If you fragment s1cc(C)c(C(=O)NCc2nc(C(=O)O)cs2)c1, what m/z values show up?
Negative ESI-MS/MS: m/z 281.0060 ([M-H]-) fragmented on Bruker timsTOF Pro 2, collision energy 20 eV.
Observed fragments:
strong (>30%): 237.017 [C10H9N2OS2-] 204.037 164.017
medium (5-30%): 221.993 [C9H6N2OS2-] 219.006 [C10H7N2S2-] 203.029 195.990 165.014
